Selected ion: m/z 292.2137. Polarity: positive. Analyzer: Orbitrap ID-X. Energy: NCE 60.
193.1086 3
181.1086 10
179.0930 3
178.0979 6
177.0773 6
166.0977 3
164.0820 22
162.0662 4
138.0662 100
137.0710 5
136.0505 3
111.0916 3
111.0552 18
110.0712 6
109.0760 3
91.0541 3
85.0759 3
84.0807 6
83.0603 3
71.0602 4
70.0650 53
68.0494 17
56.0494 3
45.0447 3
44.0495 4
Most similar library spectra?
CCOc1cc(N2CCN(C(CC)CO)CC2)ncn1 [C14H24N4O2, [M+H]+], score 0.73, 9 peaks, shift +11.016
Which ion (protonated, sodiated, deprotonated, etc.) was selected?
[M+H]+
Molecule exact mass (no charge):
291.2059
Which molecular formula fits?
C15H25N5O
Which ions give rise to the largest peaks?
181.1086 C8H13N4O+; 178.0979 C9H12N3O+; 164.0820 C8H10N3O+; 138.0662 C6H8N3O+; 110.0712 C5H8N3+; 84.0807 C5H10N+; 70.0650 C4H8N+; 68.0494 C4H6N+
Diagnostic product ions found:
70.0650 = pyrrolinium (proline/pyrrolidine immonium)
Annotated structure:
CC(C)Oc1cc(N2CCN(C3CCNC3)CC2)ncn1
